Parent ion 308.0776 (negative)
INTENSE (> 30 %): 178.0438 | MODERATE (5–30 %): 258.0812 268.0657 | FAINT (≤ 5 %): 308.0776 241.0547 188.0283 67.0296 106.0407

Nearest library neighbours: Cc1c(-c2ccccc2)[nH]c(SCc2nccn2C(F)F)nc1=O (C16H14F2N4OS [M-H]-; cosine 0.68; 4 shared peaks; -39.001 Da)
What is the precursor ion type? [M-H]-
So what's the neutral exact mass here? 309.0860
Formula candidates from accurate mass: C10H20ClN5S2 (0.0 ppm), C13H13F2N5S (-3.5 ppm), C11H16FNO8 (-3.6 ppm); 23 CHNOPSFCl formulas within 5 ppm
What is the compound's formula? C13H13F2N5S
Interpreted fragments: 268.0657 C13H10N5S-; 258.0812 C12H12N5S-; 241.0547 C12H9N4S-; 178.0438 C8H8N3S-
Predicted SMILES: Cc1sc2ncnc(NCc3nccn3C(F)F)c2c1C
Instrument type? Orbitrap ID-X
Energy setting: 30% (normalized)
